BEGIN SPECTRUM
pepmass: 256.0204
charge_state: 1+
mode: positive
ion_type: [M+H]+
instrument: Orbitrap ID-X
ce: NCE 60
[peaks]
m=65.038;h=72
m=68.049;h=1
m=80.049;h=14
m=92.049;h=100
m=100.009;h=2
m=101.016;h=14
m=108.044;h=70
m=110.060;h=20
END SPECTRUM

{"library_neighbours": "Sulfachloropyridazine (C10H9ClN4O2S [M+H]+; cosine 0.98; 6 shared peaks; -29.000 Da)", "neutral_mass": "255.0136", "candidate_formulas": "C9H9N3O2S2 (-1.9 ppm), C6H7F2N3O4S (+2.3 ppm), C9H4ClF2N5 (+3.1 ppm), C5H9ClF3NO5 (+3.9 ppm), C8H9Cl2F2N3 (-4.1 ppm); 17 CHNOPSFCl formulas within 5 ppm", "formula": "C9H9N3O2S2", "groups": "aniline nitrogen, sulfonamide, benzene ring, thiazole", "smiles": "Nc1ccc(S(=O)(=O)Nc2nccs2)cc1", "name": "sulfathiazole"}
